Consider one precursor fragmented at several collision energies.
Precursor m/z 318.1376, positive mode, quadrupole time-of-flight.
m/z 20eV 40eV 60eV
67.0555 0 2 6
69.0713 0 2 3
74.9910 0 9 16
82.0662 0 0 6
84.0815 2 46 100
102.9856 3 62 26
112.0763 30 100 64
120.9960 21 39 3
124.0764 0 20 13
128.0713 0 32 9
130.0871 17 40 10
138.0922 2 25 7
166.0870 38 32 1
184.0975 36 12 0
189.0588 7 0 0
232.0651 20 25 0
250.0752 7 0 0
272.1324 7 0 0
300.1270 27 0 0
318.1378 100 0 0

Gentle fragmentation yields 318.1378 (C14H24NO5S+) as the main ion, while stronger fragmentation makes 84.0815 (C5H10N+) the main ion.
{"adduct": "[M+H]+", "formula": "C14H23NO5S", "smiles": "O=C(O)C1CCCN(C(=O)CCS(=O)(=O)C2CCCC2)C1"}
